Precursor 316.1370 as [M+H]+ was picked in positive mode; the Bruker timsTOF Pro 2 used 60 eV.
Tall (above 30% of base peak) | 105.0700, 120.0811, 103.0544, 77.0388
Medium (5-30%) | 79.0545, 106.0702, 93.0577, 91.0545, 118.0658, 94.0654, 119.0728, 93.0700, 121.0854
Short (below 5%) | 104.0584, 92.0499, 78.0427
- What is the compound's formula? C18H21NO2S
- Present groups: amide; benzene ring
- SMILES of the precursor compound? Cc1ccc(CC(=O)Nc2cccc(CS(C)=O)c2C)cc1
